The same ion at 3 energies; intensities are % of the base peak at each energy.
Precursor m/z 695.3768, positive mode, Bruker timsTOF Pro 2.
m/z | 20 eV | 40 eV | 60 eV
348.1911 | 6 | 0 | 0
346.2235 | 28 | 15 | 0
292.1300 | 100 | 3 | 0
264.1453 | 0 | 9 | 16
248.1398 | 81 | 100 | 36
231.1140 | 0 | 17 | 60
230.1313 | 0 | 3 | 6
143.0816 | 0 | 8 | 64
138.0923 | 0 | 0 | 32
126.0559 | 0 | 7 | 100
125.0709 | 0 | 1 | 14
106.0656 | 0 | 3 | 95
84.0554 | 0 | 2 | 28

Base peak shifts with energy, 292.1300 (C14H18N3O4+) first, then 126.0559 (C6H8NO2+) at the top of the ramp.
{"adduct": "[2M+H]+", "fragments": "292.1300 C14H18N3O4+, 248.1398 C13H18N3O2+, 231.1140 C13H15N2O2+, 143.0816 C6H11N2O2+, 126.0559 C6H8NO2+, 125.0709 C6H9N2O+, 106.0656 C7H8N+", "formula": "C18H25N3O4", "smiles": "c1cccc(N2CC(C(=O)NCCNC(=O)OC(C)(C)C)CC2=O)c1"}
